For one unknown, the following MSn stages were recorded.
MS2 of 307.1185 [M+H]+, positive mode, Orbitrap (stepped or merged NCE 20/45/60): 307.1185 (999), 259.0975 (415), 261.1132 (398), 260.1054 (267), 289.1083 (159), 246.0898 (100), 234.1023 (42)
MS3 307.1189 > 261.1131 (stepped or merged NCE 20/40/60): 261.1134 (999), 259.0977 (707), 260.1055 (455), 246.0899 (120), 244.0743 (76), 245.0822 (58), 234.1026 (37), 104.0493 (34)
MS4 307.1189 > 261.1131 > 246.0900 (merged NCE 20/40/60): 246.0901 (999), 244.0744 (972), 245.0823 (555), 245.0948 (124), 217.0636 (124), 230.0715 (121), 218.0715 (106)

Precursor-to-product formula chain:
C17H15N4O2+ -(CH2O2)-> C16H13N4+ -(CH3)-> C15H10N4+
formula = C17H14N4O2
smiles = Cc1ccc(C(=O)O)cc1Nc1nccc(-c2cccnc2)n1
